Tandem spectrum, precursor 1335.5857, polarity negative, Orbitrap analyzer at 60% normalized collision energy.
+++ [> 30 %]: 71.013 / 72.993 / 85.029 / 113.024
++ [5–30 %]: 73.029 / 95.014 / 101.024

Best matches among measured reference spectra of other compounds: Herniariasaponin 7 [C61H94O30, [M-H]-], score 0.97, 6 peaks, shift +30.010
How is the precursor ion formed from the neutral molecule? [M-H]-
So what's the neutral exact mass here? 1336.5936
Elemental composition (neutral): C62H96O31
Composition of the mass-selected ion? C62H95O31-
Which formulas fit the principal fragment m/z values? 113.024 C5H5O3-, 101.024 C4H5O3-, 95.014 C5H3O2-, 85.029 C4H5O2-, 73.029 C3H5O2-, 72.993 C2HO3-, 71.013 C3H3O2-
Interpret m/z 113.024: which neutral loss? C57H90O28
Which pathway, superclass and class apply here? Terpenoids > Triterpenoids > Oleanane triterpenoids
Connectivity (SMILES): CC(=O)OC1C(C)OC(OC(=O)C23CCC(C)(C)CC2C2=CCC4C5(C)CC(O)C(OC6OC(C(=O)O)C(O)C(O)C6O)C(C)(C(=O)O)C5CCC4(C)C2(C)CC3)C(OC2OC(C)C(O)C(OC3OC(CO)C(O)C(O)C3O)C2O)C1OC1OC(CO)C(O)C(O)C1O
Compound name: Herniariasaponin 3
